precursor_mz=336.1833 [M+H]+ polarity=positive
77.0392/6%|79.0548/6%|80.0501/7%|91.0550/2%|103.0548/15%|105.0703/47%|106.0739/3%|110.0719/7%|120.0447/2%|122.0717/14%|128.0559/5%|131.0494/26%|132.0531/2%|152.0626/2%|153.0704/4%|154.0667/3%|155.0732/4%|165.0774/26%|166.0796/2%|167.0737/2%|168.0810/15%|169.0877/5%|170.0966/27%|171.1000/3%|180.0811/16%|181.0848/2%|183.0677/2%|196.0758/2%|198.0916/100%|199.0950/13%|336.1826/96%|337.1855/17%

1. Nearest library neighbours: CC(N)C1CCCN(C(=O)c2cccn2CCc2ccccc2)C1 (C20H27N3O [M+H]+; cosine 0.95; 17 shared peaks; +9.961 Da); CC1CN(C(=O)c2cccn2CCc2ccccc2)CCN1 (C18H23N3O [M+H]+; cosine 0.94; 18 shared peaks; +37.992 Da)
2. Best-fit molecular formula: C19H21N5O
3. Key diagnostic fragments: 77.0392 = phenyl
4. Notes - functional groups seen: amide, benzene ring
5. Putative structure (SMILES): O=C(NCc1nnc2n1CCC2)c1cccn1CCc1ccccc1
6. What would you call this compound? 1-(2-phenylethyl)-N-({5H,6H,7H-pyrrolo[2,1-c][1,2,4]triazol-3-yl}methyl)-1H-pyrrole-2-carboxamide
7. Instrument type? Bruker timsTOF Pro 2
8. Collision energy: stepped 20/40/60 eV
